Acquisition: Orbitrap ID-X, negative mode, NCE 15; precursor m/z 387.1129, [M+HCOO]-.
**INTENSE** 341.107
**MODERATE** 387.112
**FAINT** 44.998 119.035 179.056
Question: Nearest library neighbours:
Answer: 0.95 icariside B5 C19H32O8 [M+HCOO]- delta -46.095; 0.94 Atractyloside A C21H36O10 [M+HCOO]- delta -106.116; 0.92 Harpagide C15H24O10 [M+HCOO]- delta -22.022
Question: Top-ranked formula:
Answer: C12H22O11
Question: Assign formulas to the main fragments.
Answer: 341.107 C12H21O11-; 179.056 C6H11O6-
Question: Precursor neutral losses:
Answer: CH2O2 (formic acid from the adduct) to 341.107
Question: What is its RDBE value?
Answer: 2
Question: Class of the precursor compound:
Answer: Carbohydrates and carbohydrate conjugates
Question: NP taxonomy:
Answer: Carbohydrates > Saccharides > Disaccharides
Question: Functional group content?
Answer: alcohol, glycoside
Question: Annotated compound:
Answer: trehalose
Question: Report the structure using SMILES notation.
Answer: OCC1OC(OC2OC(CO)C(O)C(O)C2O)C(O)C(O)C1O
Question: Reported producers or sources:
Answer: Caenorhabditis elegans, Streptomyces coelicolor, Streptomyces albidoflavus, Phellinus igniarius and 3 more
